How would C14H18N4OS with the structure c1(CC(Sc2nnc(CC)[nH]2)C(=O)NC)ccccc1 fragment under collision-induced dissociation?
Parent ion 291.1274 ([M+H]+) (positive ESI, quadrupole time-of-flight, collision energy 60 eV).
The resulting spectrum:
71.0608 0.08;
77.0389 0.42 C6H5+;
79.0543 0.09 C6H7+;
91.0545 1.00 C7H7+;
103.0547 0.51 C8H7+;
104.0618 0.27 C8H8+;
105.0700 0.17 C8H9+;
130.0436 0.26 C4H8N3S+;
134.0185 0.08 C8H6S+;
135.0268 0.24 C8H7S+
CCS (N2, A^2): 165.7
